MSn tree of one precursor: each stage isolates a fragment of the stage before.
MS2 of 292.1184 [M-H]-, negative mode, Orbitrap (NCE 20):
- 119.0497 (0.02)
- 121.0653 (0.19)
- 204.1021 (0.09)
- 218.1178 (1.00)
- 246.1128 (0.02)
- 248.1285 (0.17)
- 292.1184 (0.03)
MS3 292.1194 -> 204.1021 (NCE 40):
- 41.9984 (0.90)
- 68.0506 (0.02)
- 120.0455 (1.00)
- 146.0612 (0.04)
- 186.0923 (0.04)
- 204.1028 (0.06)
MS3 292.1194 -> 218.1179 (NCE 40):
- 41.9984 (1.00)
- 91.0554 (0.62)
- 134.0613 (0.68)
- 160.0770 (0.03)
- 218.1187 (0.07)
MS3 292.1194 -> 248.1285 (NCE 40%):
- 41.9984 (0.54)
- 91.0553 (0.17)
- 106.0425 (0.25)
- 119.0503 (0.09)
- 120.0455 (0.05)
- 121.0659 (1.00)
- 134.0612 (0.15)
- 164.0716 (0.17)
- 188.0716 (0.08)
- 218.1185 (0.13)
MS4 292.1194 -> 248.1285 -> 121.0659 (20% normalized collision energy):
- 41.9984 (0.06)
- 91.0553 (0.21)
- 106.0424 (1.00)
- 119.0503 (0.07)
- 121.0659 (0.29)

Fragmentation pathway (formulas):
C15H18NO5- -(C3H4O3)-> C12H14NO2-
C15H18NO5- -(C2H2O3)-> C13H16NO2-
C15H18NO5- -(CO2)-> C14H18NO3- -(C6H9NO2)-> C8H9O-
Best-fit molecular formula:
C15H19NO5
Suggested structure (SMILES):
COc1cc(C)c(C(=O)NCC2CCCO2)cc1C(=O)O
Substance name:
2-methoxy-4-methyl-5-{[(oxolan-2-yl)methyl]carbamoyl}benzoic acid
